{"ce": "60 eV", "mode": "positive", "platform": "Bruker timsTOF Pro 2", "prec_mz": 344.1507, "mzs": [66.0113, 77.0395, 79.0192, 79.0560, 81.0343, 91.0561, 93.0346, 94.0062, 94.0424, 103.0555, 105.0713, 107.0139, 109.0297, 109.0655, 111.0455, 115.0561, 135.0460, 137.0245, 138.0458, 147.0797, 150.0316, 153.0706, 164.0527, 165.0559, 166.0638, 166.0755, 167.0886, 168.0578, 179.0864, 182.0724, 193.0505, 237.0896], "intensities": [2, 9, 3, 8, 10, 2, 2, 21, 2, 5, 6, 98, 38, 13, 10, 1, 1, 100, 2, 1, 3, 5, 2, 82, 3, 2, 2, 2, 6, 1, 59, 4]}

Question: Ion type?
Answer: [M+H]+
Question: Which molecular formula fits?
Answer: C19H21NO5
Question: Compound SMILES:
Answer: c1(OC)cc(C(=O)NCc2ccccc2COC)cc2c1OCCO2
